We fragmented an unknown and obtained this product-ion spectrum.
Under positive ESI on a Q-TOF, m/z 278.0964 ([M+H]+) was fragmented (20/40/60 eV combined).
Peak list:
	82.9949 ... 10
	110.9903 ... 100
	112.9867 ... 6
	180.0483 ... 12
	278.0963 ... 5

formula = C13H15N3O2S
smiles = c1cscc1C(=O)N1CCCC1c1noc(CC)n1
